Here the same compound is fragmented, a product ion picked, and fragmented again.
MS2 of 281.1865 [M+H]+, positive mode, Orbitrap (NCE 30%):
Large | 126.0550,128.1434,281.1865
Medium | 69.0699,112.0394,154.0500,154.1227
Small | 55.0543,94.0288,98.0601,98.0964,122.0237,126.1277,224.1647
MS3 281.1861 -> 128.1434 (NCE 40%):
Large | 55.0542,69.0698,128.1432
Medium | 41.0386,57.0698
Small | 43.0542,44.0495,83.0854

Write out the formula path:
C15H25N2O3+ -(C7H7NO3)-> C8H18N+
What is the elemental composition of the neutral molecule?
C15H24N2O3
Structure, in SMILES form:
CCC1CCCN(C(=O)CCc2cc(OC)no2)CC1
